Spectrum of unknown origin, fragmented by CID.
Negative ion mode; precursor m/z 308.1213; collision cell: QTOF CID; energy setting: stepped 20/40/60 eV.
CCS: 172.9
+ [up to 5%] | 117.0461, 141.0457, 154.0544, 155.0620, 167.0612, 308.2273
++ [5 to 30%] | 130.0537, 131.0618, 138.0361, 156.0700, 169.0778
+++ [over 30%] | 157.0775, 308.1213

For [M-H]- the neutral molecule weighs 308.1213 + 1.0073 = 309.1286.
formula_candidates=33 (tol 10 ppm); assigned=C18H16FN3O; error=+2.7 ppm; rdbe=12
Major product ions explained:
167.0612 C11H7N2-, loss of C7H8FNO
157.0775 C10H9N2-, loss of C8H6FNO
138.0361 C7H5FNO-, loss of C11H10N2
131.0618 C8H7N2-, loss of C10H8FNO
130.0537 C8H6N2-, loss of C10H9FNO
Taken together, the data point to [nH]1c(C2CCCN2C(=O)c2cccc(F)c2)nc2ccccc12 (C18H16FN3O).
